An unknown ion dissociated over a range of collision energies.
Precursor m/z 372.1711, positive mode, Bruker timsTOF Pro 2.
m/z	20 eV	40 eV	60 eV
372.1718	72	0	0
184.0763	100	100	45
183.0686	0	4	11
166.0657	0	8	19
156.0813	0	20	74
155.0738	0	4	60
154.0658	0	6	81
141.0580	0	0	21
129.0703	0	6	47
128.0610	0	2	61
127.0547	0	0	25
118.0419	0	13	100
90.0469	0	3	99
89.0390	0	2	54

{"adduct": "[M+H]+", "fragments": "184.0763 C12H10NO+, 183.0686 C12H9NO+, 166.0657 C12H8N+, 156.0813 C11H10N+, 155.0738 C11H9N+, 154.0658 C11H8N+, 141.0580 C10H7N+, 129.0703 C10H9+", "formula": "C23H21N3O2", "smiles": "O=C(c1ccc(Cn2cccc2)cc1)N1CCC2(C1)C(=O)Nc1ccccc12", "name": "1'-{4-[(1H-pyrrol-1-yl)methyl]benzoyl}-1,2-dihydrospiro[indole-3,3'-pyrrolidin]-2-one"}
